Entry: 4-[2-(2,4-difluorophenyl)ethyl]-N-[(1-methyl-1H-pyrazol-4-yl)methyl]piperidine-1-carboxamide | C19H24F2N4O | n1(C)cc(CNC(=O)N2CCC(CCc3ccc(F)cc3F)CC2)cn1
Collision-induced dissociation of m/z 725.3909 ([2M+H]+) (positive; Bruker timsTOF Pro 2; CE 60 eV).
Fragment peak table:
83.0602;89(C4H7N2+) 95.0587;10(C5H7N2+) 127.0346;20(C7H5F2+) 138.0641;26 252.1184;100
Collision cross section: 275.5
